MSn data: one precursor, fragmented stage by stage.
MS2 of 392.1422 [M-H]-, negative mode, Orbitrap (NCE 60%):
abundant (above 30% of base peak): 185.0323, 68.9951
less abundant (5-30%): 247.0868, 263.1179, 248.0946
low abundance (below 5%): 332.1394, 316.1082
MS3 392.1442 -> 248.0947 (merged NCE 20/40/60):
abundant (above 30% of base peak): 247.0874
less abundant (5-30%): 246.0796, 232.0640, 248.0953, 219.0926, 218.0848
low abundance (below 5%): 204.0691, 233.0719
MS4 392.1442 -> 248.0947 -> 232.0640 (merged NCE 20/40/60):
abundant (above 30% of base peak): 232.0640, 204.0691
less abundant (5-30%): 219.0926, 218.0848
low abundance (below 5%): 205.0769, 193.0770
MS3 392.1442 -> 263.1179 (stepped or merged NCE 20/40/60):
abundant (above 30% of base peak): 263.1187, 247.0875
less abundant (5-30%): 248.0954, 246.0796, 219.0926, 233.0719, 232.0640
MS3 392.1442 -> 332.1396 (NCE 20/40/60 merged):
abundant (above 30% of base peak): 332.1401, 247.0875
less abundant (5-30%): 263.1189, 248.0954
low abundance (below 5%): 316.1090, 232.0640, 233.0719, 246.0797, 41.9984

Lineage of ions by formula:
C22H22N3O2S- -(C6H10NOS)-> C16H12N2O- -(CH4)-> C15H8N2O-
C22H22N3O2S- -(C5H7NOS)-> C17H15N2O-
C22H22N3O2S- -(C2H4S)-> C20H18N3O2-
FORMULA: C22H23N3O2S
SMILES: COc1cccc(Nc2cc(C(=O)N3CCSCC3)nc3ccc(C)cc23)c1
NAME: N-(3-METHOXYPHENYL)-6-METHYL-2-(THIOMORPHOLINE-4-CARBONYL)QUINOLIN-4-AMINE
